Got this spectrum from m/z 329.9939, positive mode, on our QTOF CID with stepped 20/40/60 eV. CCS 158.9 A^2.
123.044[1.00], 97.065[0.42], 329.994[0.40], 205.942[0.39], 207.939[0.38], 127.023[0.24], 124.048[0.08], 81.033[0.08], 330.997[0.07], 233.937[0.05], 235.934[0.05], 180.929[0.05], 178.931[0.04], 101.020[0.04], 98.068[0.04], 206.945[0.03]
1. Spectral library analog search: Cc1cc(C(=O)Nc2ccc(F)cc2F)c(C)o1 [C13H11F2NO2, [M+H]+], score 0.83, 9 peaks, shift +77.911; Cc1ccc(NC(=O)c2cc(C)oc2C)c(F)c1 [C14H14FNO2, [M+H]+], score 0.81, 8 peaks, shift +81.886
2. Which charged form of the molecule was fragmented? [M+H]+
3. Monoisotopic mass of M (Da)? 328.9863
4. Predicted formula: C13H10BrF2NO2
5. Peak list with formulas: 233.937 C7H3BrF2NO+, 205.942 C6H3BrF2N+, 127.023 C6H3F2N+, 123.044 C7H7O2+, 97.065 C6H9O+, 81.033 C5H5O+
6. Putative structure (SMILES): Cc1cc(C(=O)Nc2c(F)cc(F)cc2Br)c(C)o1
7. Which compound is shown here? N-(2-bromo-4,6-difluorophenyl)-2,5-dimethylfuran-3-carboxamide
